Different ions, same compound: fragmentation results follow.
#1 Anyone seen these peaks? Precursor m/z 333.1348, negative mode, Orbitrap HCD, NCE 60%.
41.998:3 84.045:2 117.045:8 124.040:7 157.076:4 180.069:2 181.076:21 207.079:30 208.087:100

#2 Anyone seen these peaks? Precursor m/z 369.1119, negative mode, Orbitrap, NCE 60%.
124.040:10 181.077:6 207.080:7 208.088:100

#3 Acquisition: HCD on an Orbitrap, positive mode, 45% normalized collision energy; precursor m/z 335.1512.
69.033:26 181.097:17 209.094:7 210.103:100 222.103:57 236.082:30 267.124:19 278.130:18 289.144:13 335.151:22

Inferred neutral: 334.1421 from 333.1348 as [M-H]-, 334.1425 from 369.1119 as [M+Cl]-, 334.1439 from 335.1512 as [M+H]+
- Formula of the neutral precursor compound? C19H18N4O2
- Interpreted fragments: from the [M-H]- precursor, 208.087 C13H10N3-; 207.079 C13H9N3-; 181.076 C12H9N2-; 124.040 C6H6NO2-; 117.045 C7H5N2-
- Resolved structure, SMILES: O=C(NCC(=O)Nc1ccc(-n2cnc3ccccc32)cc1)C1CC1
